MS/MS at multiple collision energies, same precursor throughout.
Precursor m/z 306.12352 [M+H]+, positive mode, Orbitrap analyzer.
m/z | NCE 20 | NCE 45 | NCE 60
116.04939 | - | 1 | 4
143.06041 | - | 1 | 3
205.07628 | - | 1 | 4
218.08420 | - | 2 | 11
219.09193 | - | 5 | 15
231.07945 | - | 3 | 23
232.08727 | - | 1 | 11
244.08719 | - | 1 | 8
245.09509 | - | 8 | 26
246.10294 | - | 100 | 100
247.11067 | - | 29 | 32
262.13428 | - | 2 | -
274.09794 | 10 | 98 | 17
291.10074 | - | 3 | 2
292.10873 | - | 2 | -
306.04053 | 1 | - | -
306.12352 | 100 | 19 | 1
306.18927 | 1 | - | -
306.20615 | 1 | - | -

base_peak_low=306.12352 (C18H16N3O2+); base_peak_high=246.10294 (C16H12N3+)
1. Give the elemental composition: C18H15N3O2
2. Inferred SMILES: COC(=O)c1c(-c2ccccc2)nc2n(C)c3ccccc3n12
